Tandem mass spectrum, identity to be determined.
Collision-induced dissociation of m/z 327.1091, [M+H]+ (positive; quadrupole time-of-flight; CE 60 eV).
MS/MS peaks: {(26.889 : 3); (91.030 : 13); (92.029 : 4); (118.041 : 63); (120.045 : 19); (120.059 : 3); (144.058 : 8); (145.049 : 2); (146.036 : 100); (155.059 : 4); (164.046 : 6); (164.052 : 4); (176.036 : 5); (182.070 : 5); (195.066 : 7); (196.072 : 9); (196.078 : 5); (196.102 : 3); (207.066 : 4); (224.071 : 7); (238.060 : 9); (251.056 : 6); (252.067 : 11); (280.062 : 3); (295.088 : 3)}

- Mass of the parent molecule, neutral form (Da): 326.1015
- Precursor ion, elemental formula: C16H15N4O4+
- Molecular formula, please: C16H14N4O4
- Structure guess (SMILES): COC(=O)c1cc(OC)ccc1NC(=O)c1cn2cccnc2n1
